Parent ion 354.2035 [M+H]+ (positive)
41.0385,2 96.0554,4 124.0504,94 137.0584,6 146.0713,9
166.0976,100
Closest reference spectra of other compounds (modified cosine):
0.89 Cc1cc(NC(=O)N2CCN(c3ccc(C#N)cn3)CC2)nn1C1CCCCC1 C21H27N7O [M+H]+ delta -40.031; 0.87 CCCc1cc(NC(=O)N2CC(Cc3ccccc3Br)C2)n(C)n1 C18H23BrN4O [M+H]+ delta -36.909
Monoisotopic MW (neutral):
353.1964
Predicted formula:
C18H23N7O
Top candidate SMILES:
CCCc1cc(NC(=O)N2CCN(c3ccc(C#N)cn3)CC2)n(C)n1
What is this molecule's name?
4-(5-cyanopyridin-2-yl)-N-(1-methyl-3-propyl-1H-pyrazol-5-yl)piperazine-1-carboxamide
Instrument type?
Orbitrap ID-X
Collision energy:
NCE 60%
